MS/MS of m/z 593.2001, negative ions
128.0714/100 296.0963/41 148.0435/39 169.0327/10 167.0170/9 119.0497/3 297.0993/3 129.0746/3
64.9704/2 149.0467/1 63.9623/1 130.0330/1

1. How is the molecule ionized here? [2M-H]-
2. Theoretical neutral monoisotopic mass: 297.1035
3. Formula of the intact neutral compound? C14H19NO4S
4. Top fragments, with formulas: 296.0963 C14H18NO4S-, 148.0435 C5H10NO2S-, 128.0714 C6H10NO2-
5. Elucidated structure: O=C(O)C1CCN(S(=O)(=O)CCc2ccccc2)CC1
6. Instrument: Bruker timsTOF Pro 2
7. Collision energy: 60 eV
8. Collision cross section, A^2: 230.6
